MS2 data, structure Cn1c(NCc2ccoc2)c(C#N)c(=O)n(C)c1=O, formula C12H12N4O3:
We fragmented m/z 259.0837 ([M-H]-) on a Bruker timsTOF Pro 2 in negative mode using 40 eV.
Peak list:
30-100%: 64.0078,79.0308,118.0297,145.0410,179.0581 [C7H7N4O2-]
5-30%: 65.0153,65.9991,107.0253 [C5H3N2O-],117.0456,122.0357 [C5H4N3O-],149.0234,150.0303 [C6H4N3O2-],164.0462 [C7H6N3O2-],259.0845 [C12H11N4O3-]
0-5%: 105.0225,121.0277
